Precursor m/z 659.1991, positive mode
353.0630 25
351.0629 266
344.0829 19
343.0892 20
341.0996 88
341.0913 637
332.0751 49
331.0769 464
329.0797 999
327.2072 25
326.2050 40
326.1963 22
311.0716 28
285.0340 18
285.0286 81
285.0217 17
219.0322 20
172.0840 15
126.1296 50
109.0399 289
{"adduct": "[2M+Na]+", "neutral_mass": "318.1038", "formula": "C16H18N2O3S", "smiles": "CC(C)(C)Oc1ccccc1NC(=O)c1cc(C(N)=O)cs1", "instrument": "Bruker timsTOF Pro 2", "collision_energy": "20/40/60 eV combined", "ccs": "252.3"}
